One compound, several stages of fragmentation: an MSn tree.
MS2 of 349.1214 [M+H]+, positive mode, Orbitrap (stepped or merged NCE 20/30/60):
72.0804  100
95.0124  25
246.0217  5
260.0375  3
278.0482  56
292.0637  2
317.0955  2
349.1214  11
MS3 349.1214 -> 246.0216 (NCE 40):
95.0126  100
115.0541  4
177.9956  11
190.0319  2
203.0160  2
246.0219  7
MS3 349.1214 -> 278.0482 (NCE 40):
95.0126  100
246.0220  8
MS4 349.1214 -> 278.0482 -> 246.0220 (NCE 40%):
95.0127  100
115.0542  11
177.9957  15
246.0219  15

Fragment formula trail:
C17H21N2O4S+ -(C5H13NO)-> C12H8NO3S+
C17H21N2O4S+ -(C4H9N)-> C13H12NO4S+ -(CH4O)-> C12H8NO3S+
Q: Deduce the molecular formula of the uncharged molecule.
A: C17H20N2O4S
Q: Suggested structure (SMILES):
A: COC(=O)c1c(NC(=O)c2ccco2)sc2c1CCN(C(C)C)C2
